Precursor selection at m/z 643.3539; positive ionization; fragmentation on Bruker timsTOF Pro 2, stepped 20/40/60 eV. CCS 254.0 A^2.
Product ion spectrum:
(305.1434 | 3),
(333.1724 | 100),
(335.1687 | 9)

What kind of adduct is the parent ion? [2M+Na]+. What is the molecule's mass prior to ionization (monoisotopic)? 310.1827. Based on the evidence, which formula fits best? C15H26N4OS. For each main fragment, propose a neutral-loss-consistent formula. 333.1724 C15H26N4NaOS+. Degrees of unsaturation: 5. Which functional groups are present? amide; thioether. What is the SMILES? CSc1nnc(CCCNC(=O)C2CCC2)n1CC(C)C.
